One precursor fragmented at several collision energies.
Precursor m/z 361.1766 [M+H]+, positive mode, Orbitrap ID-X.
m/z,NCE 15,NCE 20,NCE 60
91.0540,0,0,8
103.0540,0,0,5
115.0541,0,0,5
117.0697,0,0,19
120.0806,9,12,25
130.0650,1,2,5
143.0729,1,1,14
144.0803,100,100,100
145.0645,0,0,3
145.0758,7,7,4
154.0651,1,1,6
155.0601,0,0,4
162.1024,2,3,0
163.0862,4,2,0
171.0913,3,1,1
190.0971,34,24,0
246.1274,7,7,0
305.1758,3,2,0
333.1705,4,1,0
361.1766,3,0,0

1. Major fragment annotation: 144.0803 C10H10N+; 143.0729 C10H9N+; 120.0806 C8H10N+; 117.0697 C9H9+
2. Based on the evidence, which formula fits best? C20H20N6O
3. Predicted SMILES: O=C(NCCc1c[nH]c2ccccc12)C(Cn1cnnn1)c1ccccc1
